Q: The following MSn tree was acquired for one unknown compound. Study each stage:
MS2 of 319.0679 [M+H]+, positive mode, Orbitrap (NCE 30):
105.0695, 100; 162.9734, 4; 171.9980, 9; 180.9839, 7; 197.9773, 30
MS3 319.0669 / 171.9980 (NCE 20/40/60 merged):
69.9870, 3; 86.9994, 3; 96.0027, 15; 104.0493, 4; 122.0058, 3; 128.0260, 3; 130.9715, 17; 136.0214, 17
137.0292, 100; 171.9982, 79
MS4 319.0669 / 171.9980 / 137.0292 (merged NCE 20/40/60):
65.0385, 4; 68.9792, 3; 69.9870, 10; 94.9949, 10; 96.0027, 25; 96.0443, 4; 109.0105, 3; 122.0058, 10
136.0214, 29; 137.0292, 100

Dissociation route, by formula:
C16H16ClN2OS+, minus C9H9NO gives C7H7ClNS+, minus Cl gives C7H7NS+
1. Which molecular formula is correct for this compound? C16H15ClN2OS
2. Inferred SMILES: Cc1ccc(CNC(=O)c2cc3sc(Cl)cc3n2C)cc1
3. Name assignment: GNF-Pf-3298
